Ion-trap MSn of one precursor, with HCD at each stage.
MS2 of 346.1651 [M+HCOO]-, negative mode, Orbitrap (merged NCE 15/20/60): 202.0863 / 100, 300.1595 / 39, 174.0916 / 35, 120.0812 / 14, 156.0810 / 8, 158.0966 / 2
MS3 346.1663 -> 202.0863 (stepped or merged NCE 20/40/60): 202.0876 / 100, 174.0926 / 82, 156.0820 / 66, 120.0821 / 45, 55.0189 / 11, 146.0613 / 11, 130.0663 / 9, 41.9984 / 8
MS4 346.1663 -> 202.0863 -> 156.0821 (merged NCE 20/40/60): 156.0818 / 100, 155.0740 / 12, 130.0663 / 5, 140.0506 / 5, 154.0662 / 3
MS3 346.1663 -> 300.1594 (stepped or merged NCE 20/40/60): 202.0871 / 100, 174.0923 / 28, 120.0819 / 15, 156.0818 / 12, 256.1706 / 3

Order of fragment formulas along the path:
C19H24NO5- -(C7H12O3)-> C12H12NO2- -(CH2O2)-> C11H10N-
C19H24NO5- -(CH2O2)-> C18H22NO3-
1. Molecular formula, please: C18H23NO3
2. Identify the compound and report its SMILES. Cc1ccc(C)c(NC(=O)C2CC(=O)OC23CCCCC3)c1
